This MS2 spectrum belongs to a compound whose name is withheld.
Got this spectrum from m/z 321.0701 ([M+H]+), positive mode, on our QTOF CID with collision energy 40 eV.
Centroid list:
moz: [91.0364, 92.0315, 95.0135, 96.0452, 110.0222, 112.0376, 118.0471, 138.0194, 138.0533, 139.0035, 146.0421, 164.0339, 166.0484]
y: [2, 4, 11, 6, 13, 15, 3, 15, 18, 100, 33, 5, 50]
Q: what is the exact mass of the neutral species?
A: 320.0620
Q: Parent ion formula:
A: C12H12F3N2O5+
Q: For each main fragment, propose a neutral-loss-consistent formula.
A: 166.0484 C6H7F3NO+, 164.0339 C8H6NO3+, 138.0533 C5H7F3N+, 118.0471 C5H6F2N+, 112.0376 C3H5F3N+, 110.0222 C3H3F3N+, 92.0315 C3H4F2N+
Q: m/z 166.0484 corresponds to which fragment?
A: C6H7F3NO+
Q: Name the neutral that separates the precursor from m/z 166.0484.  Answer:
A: C6H5NO4
Q: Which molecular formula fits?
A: C12H11F3N2O5
Q: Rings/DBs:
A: 7
Q: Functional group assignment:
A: carboxylic acid; amide; lactam; furan; trifluoromethyl
Q: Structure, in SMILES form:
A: O=C(O)c1ccc(C(=O)NC2CCN(CC(F)(F)F)C2=O)o1
